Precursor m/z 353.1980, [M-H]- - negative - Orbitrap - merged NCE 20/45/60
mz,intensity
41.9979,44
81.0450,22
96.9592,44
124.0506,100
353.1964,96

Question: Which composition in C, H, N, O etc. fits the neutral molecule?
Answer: C20H26N4O2
Question: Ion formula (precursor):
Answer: C20H25N4O2-
Question: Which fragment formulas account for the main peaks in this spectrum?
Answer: 41.9979 CNO-
Question: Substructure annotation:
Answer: amide, alcohol, tertiary amine, benzene ring, piperidine, pyrrolidine, pyrazole
Question: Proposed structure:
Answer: Cc1cc(C(=O)N2CCC(O)(c3ccccc3)C(N3CCCC3)C2)n[nH]1
Question: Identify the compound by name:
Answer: 1-(3-METHYL-1H-PYRAZOLE-5-CARBONYL)-4-PHENYL-3-(PYRROLIDIN-1-YL)PIPERIDIN-4-OL
